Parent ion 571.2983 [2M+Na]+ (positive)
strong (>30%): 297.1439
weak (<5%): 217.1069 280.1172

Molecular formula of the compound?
C13H18N6O
Exercise: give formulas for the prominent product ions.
297.1439 C13H18N6NaO+; 280.1172 C13H15N5NaO+; 217.1069 C9H14N4NaO+
Suggested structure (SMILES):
NC(=O)c1cc(C2CCCN(Cc3ncc[nH]3)C2)n[nH]1
Instrument:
Bruker timsTOF Pro 2
Which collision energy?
20 eV
CCS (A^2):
228.0
